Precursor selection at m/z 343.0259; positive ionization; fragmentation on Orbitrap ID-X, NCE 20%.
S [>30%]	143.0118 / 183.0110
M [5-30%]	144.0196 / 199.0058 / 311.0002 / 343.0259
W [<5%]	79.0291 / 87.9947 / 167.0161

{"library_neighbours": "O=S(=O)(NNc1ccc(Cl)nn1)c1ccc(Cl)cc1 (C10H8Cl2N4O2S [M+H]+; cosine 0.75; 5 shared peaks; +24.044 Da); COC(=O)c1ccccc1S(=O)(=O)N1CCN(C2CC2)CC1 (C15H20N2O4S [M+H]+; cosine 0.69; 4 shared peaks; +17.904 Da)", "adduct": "[M+H]+", "formula": "C12H11ClN4O4S", "fragments": "311.0002 C11H8ClN4O3S+, 183.0110 C8H7O3S+, 143.0118 C4H4ClN4+", "smiles": "COC(=O)c1ccccc1S(=O)(=O)NNc1ccc(Cl)nn1"}
